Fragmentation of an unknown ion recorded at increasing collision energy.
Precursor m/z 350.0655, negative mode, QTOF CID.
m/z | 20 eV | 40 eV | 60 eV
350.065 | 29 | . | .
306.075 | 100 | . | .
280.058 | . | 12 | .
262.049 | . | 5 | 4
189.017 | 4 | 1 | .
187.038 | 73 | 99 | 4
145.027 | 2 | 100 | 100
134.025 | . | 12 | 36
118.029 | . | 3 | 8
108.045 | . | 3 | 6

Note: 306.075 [C16H11F3NO2-] is the top peak at low CE, replaced by 145.027 [C7H4F3-] once the energy is high.
{"adduct": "[M-H]-", "formula": "C17H12F3NO4", "smiles": "O=C(O)C1CN(C(=O)c2cccc(C(F)(F)F)c2)c2ccccc2O1"}
